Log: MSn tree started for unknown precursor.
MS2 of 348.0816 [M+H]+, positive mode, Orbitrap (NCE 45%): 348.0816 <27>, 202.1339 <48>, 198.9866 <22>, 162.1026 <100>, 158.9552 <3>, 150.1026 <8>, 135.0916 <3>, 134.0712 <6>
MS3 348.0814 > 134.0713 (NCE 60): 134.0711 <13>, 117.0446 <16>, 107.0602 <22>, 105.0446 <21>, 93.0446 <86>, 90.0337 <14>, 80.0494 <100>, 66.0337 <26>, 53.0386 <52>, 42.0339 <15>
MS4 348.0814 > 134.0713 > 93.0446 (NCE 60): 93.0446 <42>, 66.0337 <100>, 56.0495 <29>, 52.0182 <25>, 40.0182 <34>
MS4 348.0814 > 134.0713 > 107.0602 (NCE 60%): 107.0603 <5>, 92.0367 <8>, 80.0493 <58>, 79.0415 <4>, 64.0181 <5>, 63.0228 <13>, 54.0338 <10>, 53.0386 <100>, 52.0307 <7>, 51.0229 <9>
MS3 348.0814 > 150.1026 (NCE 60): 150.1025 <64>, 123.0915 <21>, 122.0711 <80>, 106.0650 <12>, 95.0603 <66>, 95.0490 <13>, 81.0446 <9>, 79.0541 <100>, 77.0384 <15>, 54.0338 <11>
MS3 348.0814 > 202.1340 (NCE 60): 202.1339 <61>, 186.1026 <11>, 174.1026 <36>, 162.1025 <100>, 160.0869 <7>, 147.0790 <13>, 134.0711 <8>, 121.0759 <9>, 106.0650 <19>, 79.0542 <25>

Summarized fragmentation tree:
C15H19BrN5+ -(C8H11BrN2)-> C7H8N3+ -(C2H3N)-> C5H5N2+
C15H19BrN5+ -(C8H11BrN2)-> C7H8N3+ -(CHN)-> C6H7N2+
C15H19BrN5+ -(C7H7BrN2)-> C8H12N3+
C15H19BrN5+ -(C3H3BrN2)-> C12H16N3+
{"formula": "C15H18BrN5", "smiles": "Brc1cnn(CC2CN(c3ncnc4c3CCCC4)C2)c1"}
